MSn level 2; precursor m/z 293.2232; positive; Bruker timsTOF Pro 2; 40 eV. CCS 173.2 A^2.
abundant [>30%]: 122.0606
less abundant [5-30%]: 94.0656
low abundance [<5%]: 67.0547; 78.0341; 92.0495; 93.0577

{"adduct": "[M+H]+", "candidate_formulas": "C17H28N2O2 (+2.9 ppm), C12H29ClN6 (+5.8 ppm), C14H32N2O2S (-8.6 ppm); 9 CHNOPSFCl formulas within 10 ppm", "formula": "C17H28N2O2", "name": "{[1-(2-methoxyethyl)cyclohexyl]methyl}[(6-methoxypyridin-3-yl)methyl]amine", "smiles": "COCCC1(CNCc2ccc(OC)nc2)CCCCC1"}
